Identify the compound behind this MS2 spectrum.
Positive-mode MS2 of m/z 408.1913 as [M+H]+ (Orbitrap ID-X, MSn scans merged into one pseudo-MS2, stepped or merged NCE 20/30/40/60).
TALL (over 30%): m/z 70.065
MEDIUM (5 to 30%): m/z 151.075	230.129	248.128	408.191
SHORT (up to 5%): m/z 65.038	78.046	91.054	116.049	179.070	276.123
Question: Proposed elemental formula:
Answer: C23H25N3O4
Question: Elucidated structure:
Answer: COc1cc(CC(=O)N2CCCC2c2nc(-c3ccc(C)cc3)no2)cc(OC)c1
Question: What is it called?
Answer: 2-(3,5-DIMETHOXYPHENYL)-1-{2-[3-(4-METHYLPHENYL)-1,2,4-OXADIAZOL-5-YL]PYRROLIDIN-1-YL}ETHAN-1-ONE
